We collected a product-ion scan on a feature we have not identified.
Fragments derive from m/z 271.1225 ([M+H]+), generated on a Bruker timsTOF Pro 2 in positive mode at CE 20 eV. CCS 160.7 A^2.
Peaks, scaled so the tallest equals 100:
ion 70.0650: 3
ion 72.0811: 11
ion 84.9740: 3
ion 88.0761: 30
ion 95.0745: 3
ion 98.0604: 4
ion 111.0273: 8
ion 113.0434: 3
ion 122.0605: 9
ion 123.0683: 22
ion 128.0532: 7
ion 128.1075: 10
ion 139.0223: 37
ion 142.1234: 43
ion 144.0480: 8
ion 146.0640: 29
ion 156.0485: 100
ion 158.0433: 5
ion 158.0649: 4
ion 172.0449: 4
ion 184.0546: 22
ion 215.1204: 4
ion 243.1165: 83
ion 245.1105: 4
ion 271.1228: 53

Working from [M+H]+: M = 271.1225 - 1.0073 = 270.1152 Da.
Mass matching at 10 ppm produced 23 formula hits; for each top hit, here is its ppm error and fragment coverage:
C11H18N4O2S +0.7 ppm, 98%
C6H19ClN8S +3.8 ppm, 77%
C6H13F3N8O -4.5 ppm, 87%
C8H16F2N4O4 +4.7 ppm, 85%
Note: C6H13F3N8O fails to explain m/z 142.1234, but C11H18N4O2S accounts for it as C8H16NO+.
Chosen: C11H18N4O2S. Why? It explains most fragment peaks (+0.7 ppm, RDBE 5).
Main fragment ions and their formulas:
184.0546 C7H10N3OS+, loss of morpholine (C4H9NO)
142.1234 C8H16NO+, loss of C3H3N3OS
128.1075 C7H14NO+, loss of C4H5N3OS
88.0761 C4H10NO+, loss of C7H9N3OS
72.0811 C4H10N+, loss of C7H9N3O2S
Our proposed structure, n1ncc(C(=O)NCC(C)(C)N2CCOCC2)s1, matches the formula C11H18N4O2S.
